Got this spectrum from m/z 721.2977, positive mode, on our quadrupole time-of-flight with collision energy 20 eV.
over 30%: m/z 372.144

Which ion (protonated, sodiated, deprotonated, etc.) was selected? [2M+Na]+
State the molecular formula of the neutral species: C19H19N5O2
What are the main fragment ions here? 372.144 C19H19N5NaO2+
